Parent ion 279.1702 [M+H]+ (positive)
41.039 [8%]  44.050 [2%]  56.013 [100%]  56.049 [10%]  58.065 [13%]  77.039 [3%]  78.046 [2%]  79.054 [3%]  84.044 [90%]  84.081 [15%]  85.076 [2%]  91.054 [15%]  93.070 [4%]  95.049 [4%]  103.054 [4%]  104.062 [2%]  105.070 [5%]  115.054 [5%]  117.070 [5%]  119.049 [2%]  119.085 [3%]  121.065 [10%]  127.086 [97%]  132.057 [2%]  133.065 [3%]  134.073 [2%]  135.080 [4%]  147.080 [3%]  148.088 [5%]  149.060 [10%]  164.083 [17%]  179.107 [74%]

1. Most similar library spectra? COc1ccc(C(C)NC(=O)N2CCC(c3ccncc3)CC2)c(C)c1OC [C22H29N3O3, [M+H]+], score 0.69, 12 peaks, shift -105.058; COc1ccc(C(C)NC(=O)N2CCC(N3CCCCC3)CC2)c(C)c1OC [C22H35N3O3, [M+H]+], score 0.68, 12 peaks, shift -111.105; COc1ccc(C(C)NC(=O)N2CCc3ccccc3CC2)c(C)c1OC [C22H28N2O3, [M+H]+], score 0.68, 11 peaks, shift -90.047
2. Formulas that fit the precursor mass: C13H24F2N2S (+0.3 ppm), C15H22N2O3 (-0.4 ppm), C8H22N8OS (-2.9 ppm), C9H23N6O2P (+3.3 ppm), C12H23FN2O4 (-4.5 ppm); 6 CHNOPSFCl formulas within 5 ppm
3. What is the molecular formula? C15H22N2O3
4. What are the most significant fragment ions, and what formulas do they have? 179.107 C11H15O2+, 164.083 C10H12O2+, 127.086 C6H11N2O+, 84.044 C4H6NO+, 56.013 C2H2NO+
5. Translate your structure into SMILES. COc1cc(C)c(C(C)NC(=O)N2CCC2)cc1OC
6. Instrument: Orbitrap ID-X, MSn scans merged into one pseudo-MS2
7. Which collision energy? merged NCE 15/20/40/60
